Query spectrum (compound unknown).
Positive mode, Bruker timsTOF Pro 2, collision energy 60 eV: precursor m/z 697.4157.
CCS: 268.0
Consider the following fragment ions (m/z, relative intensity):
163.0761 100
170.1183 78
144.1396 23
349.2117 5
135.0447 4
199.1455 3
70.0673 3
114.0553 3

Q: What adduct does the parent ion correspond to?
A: [2M+H]+
Q: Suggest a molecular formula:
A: C19H28N2O4
Q: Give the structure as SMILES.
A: CC(C)COC1CCN(C(=O)NCc2ccc3c(c2)OCCCO3)C1
Q: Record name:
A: N-[(3,4-dihydro-2H-1,5-benzodioxepin-7-yl)methyl]-3-(2-methylpropoxy)pyrrolidine-1-carboxamide
